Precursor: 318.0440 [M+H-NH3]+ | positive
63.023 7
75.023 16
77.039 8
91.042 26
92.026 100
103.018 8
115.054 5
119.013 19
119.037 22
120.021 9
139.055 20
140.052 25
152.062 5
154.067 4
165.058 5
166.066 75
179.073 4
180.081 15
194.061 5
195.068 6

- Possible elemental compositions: C15H14N2O5S (+2.8 ppm), C15H14F4O2S (-5.4 ppm), C12H18N2O5S2 (-7.3 ppm); 101 CHNOPSFCl formulas within 10 ppm
- Best-fit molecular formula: C15H14N2O5S
- Fragmentation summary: 119.037 C7H5NO+; 119.013 C7H3O2+; 92.026 C6H4O+; 91.042 C6H5N+; 75.023 C6H3+
- Can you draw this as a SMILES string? COC(=O)c1ccc(S(=O)(=O)Nc2ccccc2C(N)=O)cc1
- Instrument: Bruker timsTOF Pro 2
- Energy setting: 60 eV
- CCS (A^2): 168.5
